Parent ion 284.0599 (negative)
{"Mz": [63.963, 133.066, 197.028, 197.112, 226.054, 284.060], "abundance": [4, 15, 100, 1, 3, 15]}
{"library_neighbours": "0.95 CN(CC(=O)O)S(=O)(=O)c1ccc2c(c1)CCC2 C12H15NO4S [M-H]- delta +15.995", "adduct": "[M-H]-", "neutral_mass": "285.0671", "candidate_formulas": "C12H15NO5S (+0.3 ppm), C12H13ClFN3O2 (-3.0 ppm), C7H10F3N5O4 (-4.6 ppm); 35 CHNOPSFCl formulas within 10 ppm", "formula": "C12H15NO5S", "fragments": "197.028 C9H9O3S-; 133.066 C9H9O-; 63.963 O2S-", "smiles": "O=C(O)CN(C)S(=O)(=O)c1ccc2c(c1)CC(C)O2", "instrument": "Bruker timsTOF Pro 2", "collision_energy": "stepped 20/40/60 eV", "ccs": "164.0"}
